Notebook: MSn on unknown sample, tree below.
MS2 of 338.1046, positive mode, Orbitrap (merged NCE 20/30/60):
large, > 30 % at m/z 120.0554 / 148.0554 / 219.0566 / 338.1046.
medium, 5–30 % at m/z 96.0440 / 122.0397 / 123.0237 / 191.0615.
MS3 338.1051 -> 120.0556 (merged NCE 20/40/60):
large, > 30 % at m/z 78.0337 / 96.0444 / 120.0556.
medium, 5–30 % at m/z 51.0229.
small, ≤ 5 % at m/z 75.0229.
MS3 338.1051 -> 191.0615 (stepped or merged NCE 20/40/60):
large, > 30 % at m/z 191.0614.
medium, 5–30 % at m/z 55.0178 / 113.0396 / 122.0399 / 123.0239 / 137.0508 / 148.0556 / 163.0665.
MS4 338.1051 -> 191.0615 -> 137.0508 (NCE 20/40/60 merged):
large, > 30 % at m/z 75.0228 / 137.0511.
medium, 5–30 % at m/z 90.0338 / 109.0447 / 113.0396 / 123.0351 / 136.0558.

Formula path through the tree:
C17H13FN5O2+ -(C11H7FN2O2)-> C6H6N3+
C17H13FN5O2+ -(C7H5N3O)-> C10H8FN2O+ -(C3H2O)-> C7H6FN2+
- How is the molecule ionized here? [M+H]+
- Give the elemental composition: C17H12FN5O2
- SMILES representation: o1nc(-c2ccccn2)nc1CCc1nnc(-c2ccccc2F)o1
